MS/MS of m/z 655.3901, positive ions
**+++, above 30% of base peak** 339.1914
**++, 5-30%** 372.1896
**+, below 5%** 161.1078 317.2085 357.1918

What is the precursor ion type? [2M+Na]+. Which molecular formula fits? C16H24N6O. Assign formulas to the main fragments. 339.1914 C16H24N6NaO+. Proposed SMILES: Cc1nc(C2CCCCN2C(=O)c2cc(C(C)C)n(C)n2)n[nH]1. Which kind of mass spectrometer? Bruker timsTOF Pro 2. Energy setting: 40 eV. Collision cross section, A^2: 259.4.
